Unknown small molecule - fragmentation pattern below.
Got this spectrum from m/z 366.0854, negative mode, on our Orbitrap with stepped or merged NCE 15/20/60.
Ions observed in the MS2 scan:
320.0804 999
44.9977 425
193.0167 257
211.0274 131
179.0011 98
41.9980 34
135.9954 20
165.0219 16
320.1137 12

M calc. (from [M+HCOO]-): 366.0854 - 44.9982 = 321.0872 Da
Elemental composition C15H16ClN3O3 (-2.6 ppm, RDBE 9), picked from 33 formulas within 5 ppm.
Explained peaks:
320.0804 C15H15ClN3O3-, loss of formic acid from the adduct (CH2O2)
193.0167 C9H6ClN2O-, loss of C7H11NO4
179.0011 C8H4ClN2O-, loss of C8H13NO4
41.9980 CNO-, loss of C15H17ClN2O4; cyanate
Formula C15H16ClN3O3 - structure O=C(Cn1cnc2cc(Cl)ccc2c1=O)NCC1CCCO1.
